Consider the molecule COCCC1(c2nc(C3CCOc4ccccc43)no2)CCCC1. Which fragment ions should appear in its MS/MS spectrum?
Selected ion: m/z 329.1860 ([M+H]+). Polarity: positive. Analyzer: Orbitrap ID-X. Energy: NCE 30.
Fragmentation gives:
high (>30%): [95.0855 [C7H11+] / 133.0648 [C9H9O+]]
mid (5-30%): [105.0698 [C8H9+] / 127.1118 [C8H15O+] / 140.1070 / 158.0601 [C10H8NO+] / 187.0867 [C11H11N2O+] / 297.1603 [C18H21N2O2+] / 329.1865 [C19H25N2O3+]]
low (<5%): [67.0542 [C5H7+] / 120.0444 [C7H6NO+] / 122.0965 / 130.0651 / 148.0758 [C9H10NO+] / 175.0868 [C10H11N2O+] / 176.0708 [C10H10NO2+]]
